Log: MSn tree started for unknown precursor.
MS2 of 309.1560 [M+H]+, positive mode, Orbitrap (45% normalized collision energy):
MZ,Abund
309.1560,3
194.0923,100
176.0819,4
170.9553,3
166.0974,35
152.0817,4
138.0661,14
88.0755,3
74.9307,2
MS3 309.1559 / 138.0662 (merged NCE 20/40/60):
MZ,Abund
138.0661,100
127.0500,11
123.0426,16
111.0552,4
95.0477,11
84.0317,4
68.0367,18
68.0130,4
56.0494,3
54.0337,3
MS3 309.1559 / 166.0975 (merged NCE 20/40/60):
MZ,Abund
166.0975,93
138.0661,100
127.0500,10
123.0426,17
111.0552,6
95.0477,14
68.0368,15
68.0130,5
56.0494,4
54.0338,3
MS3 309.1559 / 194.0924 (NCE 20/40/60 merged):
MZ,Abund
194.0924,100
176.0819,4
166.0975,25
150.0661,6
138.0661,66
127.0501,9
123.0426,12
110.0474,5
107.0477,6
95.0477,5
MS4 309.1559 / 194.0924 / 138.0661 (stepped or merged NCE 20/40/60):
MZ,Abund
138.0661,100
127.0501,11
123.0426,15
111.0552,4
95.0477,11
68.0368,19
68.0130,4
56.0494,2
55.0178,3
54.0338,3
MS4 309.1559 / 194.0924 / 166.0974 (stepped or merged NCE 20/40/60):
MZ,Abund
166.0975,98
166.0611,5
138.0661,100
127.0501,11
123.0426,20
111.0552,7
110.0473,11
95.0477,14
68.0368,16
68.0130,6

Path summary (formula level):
C14H21N4O4+, minus C8H13NO3 gives C6H8N3O+
C14H21N4O4+, minus C6H9NO3 gives C8H12N3O+
C14H21N4O4+, minus C5H9NO2 gives C9H12N3O2+, minus C3H4O gives C6H8N3O+
C14H21N4O4+, minus C5H9NO2 gives C9H12N3O2+, minus CO gives C8H12N3O+
formula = C14H20N4O4
smiles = COc1cnc(N2CCOC(C(=O)N3CCOCC3)C2)nc1
